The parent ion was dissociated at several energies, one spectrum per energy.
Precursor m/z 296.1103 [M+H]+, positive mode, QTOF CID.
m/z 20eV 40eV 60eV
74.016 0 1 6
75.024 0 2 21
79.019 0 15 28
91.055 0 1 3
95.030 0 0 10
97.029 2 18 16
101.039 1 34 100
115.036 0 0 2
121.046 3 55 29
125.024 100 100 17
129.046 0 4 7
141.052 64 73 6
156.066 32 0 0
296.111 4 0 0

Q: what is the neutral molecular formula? C15H15F2NO3. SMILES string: c1(F)ccc(F)cc1C(C)N(C)Cc1ccc(C(=O)O)o1.
